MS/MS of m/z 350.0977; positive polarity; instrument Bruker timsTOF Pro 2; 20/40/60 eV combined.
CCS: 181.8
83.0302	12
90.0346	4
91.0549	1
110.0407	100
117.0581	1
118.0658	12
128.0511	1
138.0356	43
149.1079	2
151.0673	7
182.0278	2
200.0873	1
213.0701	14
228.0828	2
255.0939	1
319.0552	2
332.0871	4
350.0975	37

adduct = [M+H]+
candidate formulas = C10H16ClN7O5 (+0.8 ppm), C16H16FN3O3S (+2.2 ppm), C27H11N (+3.7 ppm), C9H19ClF2N5O3P (+6.3 ppm), C9H21FN3O6PS (+9.0 ppm); 99 CHNOPSFCl formulas within 10 ppm
formula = C16H16FN3O3S
precursor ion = C16H17FN3O3S+
fragments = 151.0673 C8H8FN2+; 138.0356 C7H5FNO+; 110.0407 C6H5FN+
smiles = CNS(=O)(=O)c1ccc2c(c1)N(C(=O)Cc1ncccc1F)CC2
